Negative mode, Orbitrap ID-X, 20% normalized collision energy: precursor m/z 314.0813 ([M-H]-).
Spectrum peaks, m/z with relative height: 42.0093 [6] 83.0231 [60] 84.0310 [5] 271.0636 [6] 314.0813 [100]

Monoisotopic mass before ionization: 315.0887. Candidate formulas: C14H14N5O2P (+0.2 ppm), C15H14ClN5O (-0.4 ppm), C11H23FNO2PS2 (-1.9 ppm), C12H14F5NO3 (-2.6 ppm); 27 CHNOPSFCl formulas within 5 ppm. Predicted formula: C15H14ClN5O. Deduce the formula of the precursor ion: C15H13ClN5O-. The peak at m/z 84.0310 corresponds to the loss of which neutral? C14H11ClO. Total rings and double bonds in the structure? 11. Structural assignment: Clc1ccc(COc2ccc(CNc3nn[nH]n3)cc2)cc1.
